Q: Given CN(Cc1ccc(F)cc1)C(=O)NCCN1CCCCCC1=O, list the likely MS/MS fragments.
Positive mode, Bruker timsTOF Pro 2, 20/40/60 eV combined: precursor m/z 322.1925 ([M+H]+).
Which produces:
mz 87.056 intens 5
mz 99.056 intens 18
mz 109.046 intens 61
mz 139.124 intens 8
mz 140.101 intens 81
mz 165.103 intens 13
mz 183.114 intens 100
mz 322.193 intens 4
CCS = 178.4
